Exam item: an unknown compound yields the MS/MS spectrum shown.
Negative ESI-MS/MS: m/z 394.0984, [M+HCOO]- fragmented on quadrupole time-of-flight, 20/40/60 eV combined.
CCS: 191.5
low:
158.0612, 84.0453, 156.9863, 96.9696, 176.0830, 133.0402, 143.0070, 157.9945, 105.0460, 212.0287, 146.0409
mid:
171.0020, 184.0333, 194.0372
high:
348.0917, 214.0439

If [M+HCOO]- is correct, the neutral compound is 394.0984 - 44.9982 = 349.1002 Da.
Of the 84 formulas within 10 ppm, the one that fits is C17H17ClFN3O2 (+2.5 ppm, RDBE 10).
What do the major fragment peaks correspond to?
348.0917 C17H16ClFN3O2-, loss of formic acid from the adduct (CH2O2)
214.0439 C10H10ClFNO-, loss of C8H8N2O3
184.0333 C9H8ClFN-, loss of C9H10N2O4
171.0020 C8H5ClFO-, loss of C10H13N3O3
Answer: C17H17ClFN3O2, O=C(NCc1cccnc1)N1CCOC(c2ccc(F)c(Cl)c2)C1
